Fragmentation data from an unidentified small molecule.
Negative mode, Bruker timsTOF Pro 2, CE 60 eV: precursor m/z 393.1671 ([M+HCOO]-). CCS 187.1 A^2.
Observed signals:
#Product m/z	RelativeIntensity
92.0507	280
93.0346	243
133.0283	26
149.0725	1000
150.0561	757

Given [M+HCOO]-, one obtains M = 393.1671 - 44.9982 = 348.1689 Da.
55 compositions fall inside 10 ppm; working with C18H24N2O5 (+1.1 ppm; RDBE 8).
Interpretation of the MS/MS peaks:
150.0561 C8H8NO2-, loss of C11H17NO5
149.0725 C8H9N2O-, loss of C11H16O6
93.0346 C6H5O-, loss of C13H20N2O6
92.0507 C6H6N-, loss of C13H19NO7
Our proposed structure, CNC(=O)c1cccc(OCC(=O)NC2CC(O)C23CCOCC3)c1, matches the formula C18H24N2O5.
